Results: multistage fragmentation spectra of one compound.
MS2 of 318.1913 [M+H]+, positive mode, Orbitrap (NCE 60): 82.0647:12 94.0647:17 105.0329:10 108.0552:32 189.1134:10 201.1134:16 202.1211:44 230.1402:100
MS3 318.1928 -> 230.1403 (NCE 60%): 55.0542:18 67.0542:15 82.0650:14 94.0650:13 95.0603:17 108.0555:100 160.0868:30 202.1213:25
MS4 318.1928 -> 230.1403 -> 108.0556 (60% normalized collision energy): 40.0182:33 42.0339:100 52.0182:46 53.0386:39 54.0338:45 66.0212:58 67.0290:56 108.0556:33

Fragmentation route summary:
C16H24N5O2+ -(C4H8O2)-> C12H16N5+
Empirical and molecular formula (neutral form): C16H23N5O2. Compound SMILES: CC(C)OCC(=O)Nc1c(-c2cnn(C)c2)nc2n1CCCC2.
